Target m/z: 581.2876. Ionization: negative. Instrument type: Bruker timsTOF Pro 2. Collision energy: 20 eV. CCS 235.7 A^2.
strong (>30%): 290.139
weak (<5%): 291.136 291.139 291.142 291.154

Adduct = [2M-H]-
Formula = C16H21NO4
